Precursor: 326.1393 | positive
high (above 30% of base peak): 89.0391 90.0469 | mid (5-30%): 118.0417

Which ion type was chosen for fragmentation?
[M+H]+
Formula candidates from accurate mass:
C12H19N7O2S (-0.2 ppm), C19H19NO4 (+1.9 ppm), C13H28NO2PS2 (+6.5 ppm), C9H21Cl2N9 (+7.2 ppm), C9H20ClF4N5O (+8.5 ppm); 44 CHNOPSFCl formulas within 10 ppm
Empirical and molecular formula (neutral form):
C19H19NO4
Top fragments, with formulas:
118.0417 C8H6O+; 90.0469 C7H6+; 89.0391 C7H5+
Candidate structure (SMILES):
O=C(O)C1CCCN1C(=O)c1ccc(COc2ccccc2)cc1
Instrument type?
Bruker timsTOF Pro 2
CE:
60 eV
CCS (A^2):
184.6
